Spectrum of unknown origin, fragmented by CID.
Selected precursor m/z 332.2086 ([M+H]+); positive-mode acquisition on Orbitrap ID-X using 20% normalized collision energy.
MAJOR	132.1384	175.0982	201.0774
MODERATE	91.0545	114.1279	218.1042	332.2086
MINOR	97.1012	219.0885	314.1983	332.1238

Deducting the [M+H]+ adduct from the precursor gives 332.2086 - 1.0073 = 331.2013 Da.
At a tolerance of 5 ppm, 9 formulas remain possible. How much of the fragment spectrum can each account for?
C9H27ClFN9O +0.6 ppm, 80%
C17H25N5O2 +1.5 ppm, 100%
C14H26FN5O3 -1.9 ppm, 60%
C17H33NOS2 +2.9 ppm, 80%
C15H30N3O3P -3.5 ppm, 60%
The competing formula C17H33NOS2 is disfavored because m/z 219.0885, explained by C17H25N5O2 as C10H11N4O2+, is not a subformula ion of it.
Looks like C17H25N5O2 is the answer: fragments fit, +1.5 ppm, RDBE 8.
Observed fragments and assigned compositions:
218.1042 C10H12N5O+, loss of C7H14O
201.0774 C10H9N4O+, loss of C7H17NO
175.0982 C9H11N4+, loss of C8H15NO2
132.1384 C7H18NO+, loss of C10H8N4O
114.1279 C7H16N+, loss of C10H10N4O2
91.0545 C7H7+, loss of C10H19N5O2; benzyl/tropylium
Fragment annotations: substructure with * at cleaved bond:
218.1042 *NC(=O)Nc1ncn(Cc2ccccc2)n1
201.0774 *C(=O)Nc1ncn(Cc2ccccc2)n1
175.0982 *Nc1ncn(Cc2ccccc2)n1
132.1384 *NCC(CC)(CC)CO
Spectrum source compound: CCC(CC)(CO)CNC(=O)Nc1ncn(Cc2ccccc2)n1, C17H25N5O2.
